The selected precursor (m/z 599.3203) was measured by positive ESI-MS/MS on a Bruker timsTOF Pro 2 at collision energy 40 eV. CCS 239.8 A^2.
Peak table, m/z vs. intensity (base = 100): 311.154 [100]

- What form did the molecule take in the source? [2M+Na]+
- Neutral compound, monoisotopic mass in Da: 288.1649
- What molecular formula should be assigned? C14H22F2N2O2
